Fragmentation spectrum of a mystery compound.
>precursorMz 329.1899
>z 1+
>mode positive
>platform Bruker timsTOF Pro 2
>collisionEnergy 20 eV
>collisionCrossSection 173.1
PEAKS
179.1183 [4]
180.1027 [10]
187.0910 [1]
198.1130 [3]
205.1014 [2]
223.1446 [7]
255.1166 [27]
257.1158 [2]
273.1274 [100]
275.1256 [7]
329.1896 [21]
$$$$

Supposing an [M+H]+ ion, M works out to 329.1899 - 1.0073 = 328.1826 Da.
formula_candidates=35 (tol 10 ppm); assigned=C16H28N2O3S; error=+1.7 ppm; rdbe=4
Fragment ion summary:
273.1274 C12H21N2O3S+, loss of butene (C4H8)
255.1166 C12H19N2O2S+, loss of C4H10O
223.1446 C12H19N2O2+, loss of C4H10OS
180.1027 C10H14NO2+, loss of C6H15NOS
179.1183 C10H15N2O+, loss of C6H14O2S
Substructures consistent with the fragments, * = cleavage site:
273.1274 *S(=O)CCNC(=O)C1CCCN(C(=O)C2CC2)C1
223.1446 *CCNC(=O)C1CCCN(C(=O)C2CC2)C1
180.1027 *C(=O)C1CCCN(C(=O)C2CC2)C1
Output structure CC(C)(C)S(=O)CCNC(=O)C1CCCN(C(=O)C2CC2)C1, formula C16H28N2O3S.
